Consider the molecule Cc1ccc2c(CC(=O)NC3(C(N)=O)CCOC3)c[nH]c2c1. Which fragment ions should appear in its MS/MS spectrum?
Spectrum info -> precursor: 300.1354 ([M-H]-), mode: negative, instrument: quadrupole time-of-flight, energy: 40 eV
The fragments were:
# +++ (30-100%)
129.0673 [C5H9N2O2-]	142.0664 [C10H8N-]
# ++ (5-30%)
99.0563 [C4H7N2O-]	144.0822 [C10H10N-]	155.0470 [C6H7N2O3-]	282.1258 [C16H16N3O2-]
# + (0-5%)
101.0359 [C3H5N2O2-]	170.0605 [C11H8NO-]	257.1293 [C15H17N2O2-]
